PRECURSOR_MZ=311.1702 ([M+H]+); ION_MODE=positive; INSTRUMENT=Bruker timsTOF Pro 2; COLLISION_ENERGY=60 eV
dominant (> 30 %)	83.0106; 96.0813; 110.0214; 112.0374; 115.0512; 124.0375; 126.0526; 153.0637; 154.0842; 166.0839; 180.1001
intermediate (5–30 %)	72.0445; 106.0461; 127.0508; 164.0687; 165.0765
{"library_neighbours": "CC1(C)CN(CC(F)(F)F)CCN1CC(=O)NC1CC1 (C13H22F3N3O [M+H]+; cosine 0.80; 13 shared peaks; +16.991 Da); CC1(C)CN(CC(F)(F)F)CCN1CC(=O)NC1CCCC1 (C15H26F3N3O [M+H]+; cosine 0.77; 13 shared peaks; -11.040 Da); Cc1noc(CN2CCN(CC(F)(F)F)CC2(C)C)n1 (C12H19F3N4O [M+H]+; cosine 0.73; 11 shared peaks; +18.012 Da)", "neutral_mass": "310.1617", "candidate_formulas": "C12H21F3N4O2 (+4.1 ppm), C17H24ClFN2 (+5.5 ppm), C7H19F5N8 (-7.6 ppm), C9H22N6O6 (+9.2 ppm); 25 CHNOPSFCl formulas within 10 ppm", "formula": "C12H21F3N4O2", "fragments": "124.0375 C4H5F3N+; 110.0214 C3H3F3N+; 83.0106 C2H2F3+", "smiles": "CNC(=O)NC(=O)CN1CCN(CC(F)(F)F)CC1(C)C"}
